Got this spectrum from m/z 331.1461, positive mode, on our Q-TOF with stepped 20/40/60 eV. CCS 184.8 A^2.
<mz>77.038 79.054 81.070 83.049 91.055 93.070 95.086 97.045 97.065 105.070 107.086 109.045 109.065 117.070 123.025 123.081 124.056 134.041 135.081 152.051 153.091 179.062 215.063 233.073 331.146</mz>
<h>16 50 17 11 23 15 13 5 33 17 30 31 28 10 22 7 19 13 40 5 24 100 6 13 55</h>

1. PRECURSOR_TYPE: [M+H]+
2. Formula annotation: C18H19FN2O3
3. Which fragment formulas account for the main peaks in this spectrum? 179.062 C9H8FN2O+, 135.081 C9H11O+, 109.045 C7H6F+, 97.065 C6H9O+, 79.054 C6H7+
4. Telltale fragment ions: 109.045 = fluorobenzyl, 77.038 = phenyl
5. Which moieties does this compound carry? amide, benzene ring, aryl fluoride
6. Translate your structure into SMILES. O=C(Nc1cc(-c2ccccc2F)on1)C1CC1C1CCOCC1
